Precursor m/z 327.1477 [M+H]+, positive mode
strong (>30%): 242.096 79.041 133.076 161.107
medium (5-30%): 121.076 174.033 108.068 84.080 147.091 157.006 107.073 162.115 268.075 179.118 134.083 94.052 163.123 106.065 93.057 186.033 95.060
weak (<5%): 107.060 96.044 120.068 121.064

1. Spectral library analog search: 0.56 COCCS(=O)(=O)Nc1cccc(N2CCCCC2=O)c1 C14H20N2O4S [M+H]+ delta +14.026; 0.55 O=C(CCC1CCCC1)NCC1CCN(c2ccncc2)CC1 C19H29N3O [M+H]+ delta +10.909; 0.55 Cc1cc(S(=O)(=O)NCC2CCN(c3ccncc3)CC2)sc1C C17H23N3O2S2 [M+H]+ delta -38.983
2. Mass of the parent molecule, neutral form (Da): 326.1413
3. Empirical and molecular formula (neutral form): C14H22N4O3S
4. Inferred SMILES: CC(C)NC(=O)NS(=O)(=O)c1cnccc1N1CCCCC1
5. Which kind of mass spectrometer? Orbitrap ID-X
6. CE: 60% (normalized)
